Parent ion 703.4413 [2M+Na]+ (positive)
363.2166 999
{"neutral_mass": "340.2263", "formula": "C20H28N4O", "fragments": "363.2166 C20H28N4NaO+", "instrument": "Bruker timsTOF Pro 2", "collision_energy": "20/40/60 eV combined", "ccs": "251.0"}
